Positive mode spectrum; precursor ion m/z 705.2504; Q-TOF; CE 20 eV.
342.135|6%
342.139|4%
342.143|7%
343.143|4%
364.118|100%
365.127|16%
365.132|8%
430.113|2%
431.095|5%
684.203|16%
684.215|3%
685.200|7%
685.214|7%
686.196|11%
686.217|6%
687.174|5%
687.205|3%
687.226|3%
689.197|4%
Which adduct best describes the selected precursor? [2M+Na]+. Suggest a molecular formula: C17H19N5OS. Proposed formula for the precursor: C34H38N10NaO2S2+.
